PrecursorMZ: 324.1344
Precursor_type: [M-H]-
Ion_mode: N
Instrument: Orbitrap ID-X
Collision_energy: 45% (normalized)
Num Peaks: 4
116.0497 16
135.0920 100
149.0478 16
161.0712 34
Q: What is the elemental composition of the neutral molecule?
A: C18H19N3O3
Q: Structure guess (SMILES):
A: Cc1ccc(C(=O)O)cc1NCc1ccc2c(c1)n(C)c(=O)n2C
